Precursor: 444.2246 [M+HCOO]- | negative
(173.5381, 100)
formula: C21H29N5O3
instrument: Orbitrap ID-X
collision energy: stepped or merged NCE 20/30/60
